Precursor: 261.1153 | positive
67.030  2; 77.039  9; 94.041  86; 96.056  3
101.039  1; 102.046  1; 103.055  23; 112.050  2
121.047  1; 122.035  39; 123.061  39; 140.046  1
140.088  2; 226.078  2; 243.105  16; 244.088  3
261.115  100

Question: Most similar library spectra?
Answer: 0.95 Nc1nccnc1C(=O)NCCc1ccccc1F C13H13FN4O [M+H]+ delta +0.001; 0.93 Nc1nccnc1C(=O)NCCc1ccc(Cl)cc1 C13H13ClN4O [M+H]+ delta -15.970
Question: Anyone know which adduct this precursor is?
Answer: [M+H]+
Question: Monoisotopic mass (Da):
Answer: 260.1073
Question: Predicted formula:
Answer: C13H13FN4O
Question: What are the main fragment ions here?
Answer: 243.105 C13H12FN4+, 123.061 C8H8F+, 122.035 C5H4N3O+
Question: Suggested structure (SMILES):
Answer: Nc1nccnc1C(=O)NCCc1cccc(F)c1
Question: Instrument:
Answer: Bruker timsTOF Pro 2
Question: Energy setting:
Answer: stepped 20/40/60 eV
